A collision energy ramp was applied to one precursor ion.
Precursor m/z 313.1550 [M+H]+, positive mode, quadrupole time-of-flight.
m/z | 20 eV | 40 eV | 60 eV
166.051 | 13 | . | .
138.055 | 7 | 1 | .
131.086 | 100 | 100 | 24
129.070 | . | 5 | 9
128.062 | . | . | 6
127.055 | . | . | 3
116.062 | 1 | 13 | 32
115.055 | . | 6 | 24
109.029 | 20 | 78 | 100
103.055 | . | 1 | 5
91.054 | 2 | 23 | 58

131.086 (C10H11+) rules the low-energy spectrum, and 109.029 (C6H5O2+) rules the high-energy one.
Question: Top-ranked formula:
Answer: C18H20N2O3
Question: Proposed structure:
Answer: C(NC(=O)c1ccoc1C)C(=O)NCc1ccc(C2CC2)cc1
